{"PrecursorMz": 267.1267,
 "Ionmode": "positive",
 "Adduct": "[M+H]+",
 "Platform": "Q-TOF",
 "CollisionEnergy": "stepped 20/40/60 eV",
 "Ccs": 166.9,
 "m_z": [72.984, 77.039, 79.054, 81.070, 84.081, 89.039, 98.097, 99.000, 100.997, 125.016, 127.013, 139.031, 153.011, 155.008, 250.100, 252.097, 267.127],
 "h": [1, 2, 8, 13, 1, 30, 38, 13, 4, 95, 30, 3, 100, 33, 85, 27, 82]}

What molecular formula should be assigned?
C14H19ClN2O
Elucidated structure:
Cc1cc(C(=O)N2CCCCC2CN)ccc1Cl
